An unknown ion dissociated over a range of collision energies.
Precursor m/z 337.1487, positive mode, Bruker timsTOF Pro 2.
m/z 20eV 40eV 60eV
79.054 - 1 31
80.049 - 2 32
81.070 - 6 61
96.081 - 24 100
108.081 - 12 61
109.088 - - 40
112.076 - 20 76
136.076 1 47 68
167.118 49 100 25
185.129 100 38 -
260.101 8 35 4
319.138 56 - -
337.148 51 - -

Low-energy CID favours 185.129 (C9H17N2O2+), whereas high-energy CID favours 96.081 (C6H10N+).
Ionized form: [M+H]+. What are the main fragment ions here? 319.138 C13H18F3N4O2+; 260.101 C11H13F3N3O+; 185.129 C9H17N2O2+; 112.076 C6H10NO+; 108.081 C7H10N+; 96.081 C6H10N+; 81.070 C6H9+; 80.049 C5H6N+. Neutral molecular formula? C13H19F3N4O3. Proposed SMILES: CNC(=O)CC1(O)CCCN(Cc2nc(CC(F)(F)F)no2)C1.
